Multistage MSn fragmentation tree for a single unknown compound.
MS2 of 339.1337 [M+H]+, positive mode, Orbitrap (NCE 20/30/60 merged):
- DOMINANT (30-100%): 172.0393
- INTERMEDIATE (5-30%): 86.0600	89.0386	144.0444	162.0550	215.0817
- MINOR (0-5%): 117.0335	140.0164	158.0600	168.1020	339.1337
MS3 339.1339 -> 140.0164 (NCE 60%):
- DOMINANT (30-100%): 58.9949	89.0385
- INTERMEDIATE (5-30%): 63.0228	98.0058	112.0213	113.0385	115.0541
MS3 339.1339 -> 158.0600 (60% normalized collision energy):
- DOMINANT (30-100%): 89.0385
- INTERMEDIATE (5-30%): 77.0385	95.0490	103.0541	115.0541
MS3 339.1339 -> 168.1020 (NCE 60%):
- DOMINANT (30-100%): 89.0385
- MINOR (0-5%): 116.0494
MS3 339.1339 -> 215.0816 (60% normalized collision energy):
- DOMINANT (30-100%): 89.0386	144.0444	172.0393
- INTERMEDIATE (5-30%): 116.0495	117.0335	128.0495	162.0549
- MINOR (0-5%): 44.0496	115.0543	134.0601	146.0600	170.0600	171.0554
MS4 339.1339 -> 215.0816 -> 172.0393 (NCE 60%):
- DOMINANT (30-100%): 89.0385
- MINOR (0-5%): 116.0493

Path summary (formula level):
C19H19N2O4+ -(C9H11NO3)-> C10H8NO+
C19H19N2O4+ -(C10H5NO2)-> C9H14NO2+
C19H19N2O4+ -(C7H8O2)-> C12H11N2O2+ -(C2H5N)-> C10H6NO2+
formula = C19H18N2O4
smiles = Cc1ccc(C2COCCN2C(=O)c2c[nH]c(=O)c3ccccc23)o1
